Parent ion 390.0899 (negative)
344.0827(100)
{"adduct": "[M+HCOO]-", "neutral_mass": "345.0914", "formula": "C14H20ClN3O3S", "class": "Benzenoids > Benzene and substituted derivatives > Benzenesulfonamides", "name": "clopamide", "smiles": "C1(C)CCCC(C)N1NC(=O)c1ccc(Cl)c(S(N)(=O)=O)c1", "instrument": "Orbitrap ID-X", "collision_energy": "NCE 20%"}
